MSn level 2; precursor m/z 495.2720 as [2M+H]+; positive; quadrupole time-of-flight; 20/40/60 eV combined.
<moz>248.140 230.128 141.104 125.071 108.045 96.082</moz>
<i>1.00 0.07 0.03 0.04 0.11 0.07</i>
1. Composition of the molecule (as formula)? C13H17N3O2
2. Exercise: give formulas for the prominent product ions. 248.140 C13H18N3O2+; 230.128 C13H16N3O+; 125.071 C6H9N2O+; 108.045 C6H6NO+; 96.082 C6H10N+
3. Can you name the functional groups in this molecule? amide; secondary amine; pyridine; pyrrolidine
4. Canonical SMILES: O=C(NCc1ccc[nH]c1=O)C12CCC1CNC2
